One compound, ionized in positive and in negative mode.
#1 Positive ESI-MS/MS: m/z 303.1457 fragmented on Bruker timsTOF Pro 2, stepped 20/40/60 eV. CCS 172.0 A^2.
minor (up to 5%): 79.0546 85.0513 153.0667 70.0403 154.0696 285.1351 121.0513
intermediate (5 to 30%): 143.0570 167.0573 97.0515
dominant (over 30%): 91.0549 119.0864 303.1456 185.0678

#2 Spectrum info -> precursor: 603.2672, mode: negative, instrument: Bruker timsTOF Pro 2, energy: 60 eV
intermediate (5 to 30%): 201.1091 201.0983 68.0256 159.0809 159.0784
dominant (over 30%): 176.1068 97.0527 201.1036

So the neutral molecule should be 302.1384 from 303.1457 as [M+H]+; 302.1372 from 603.2672 as [2M-H]-.
Formula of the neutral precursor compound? C15H18N4O3
Assigned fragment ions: from the [M+H]+ precursor, 185.0678 C6H9N4O3+, 167.0573 C6H7N4O2+, 143.0570 C4H7N4O2+, 119.0864 C9H11+, 97.0515 C3H5N4+
Tentative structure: c1(NC(=O)CC(C)(C)c2ccccc2)ncn(CC(=O)O)n1
